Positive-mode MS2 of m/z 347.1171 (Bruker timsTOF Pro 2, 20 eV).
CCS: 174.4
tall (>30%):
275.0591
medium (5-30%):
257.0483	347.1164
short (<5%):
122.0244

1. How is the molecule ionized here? [M+H]+
2. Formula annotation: C18H19ClN2O3
3. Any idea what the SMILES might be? Clc1cccc(C2CN(C(=O)c3cc(O)ccn3)C(C)(C)CO2)c1
